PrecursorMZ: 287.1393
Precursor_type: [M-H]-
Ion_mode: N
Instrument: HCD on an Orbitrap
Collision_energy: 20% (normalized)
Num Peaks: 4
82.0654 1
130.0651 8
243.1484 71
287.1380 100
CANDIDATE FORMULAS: C12H24F3O2P (-0.1 ppm), C13H24ClF3O (-0.7 ppm), C14H22F2N2S (-2.1 ppm), C16H20N2O3 (-2.8 ppm); 11 CHNOPSFCl formulas within 5 ppm
FORMULA: C16H20N2O3
FRAGMENTS: 243.1484 C15H19N2O-; 130.0651 C9H8N-
SMILES: CC(C)CC(NC(=O)c1ccc2ccn(C)c2c1)C(=O)O
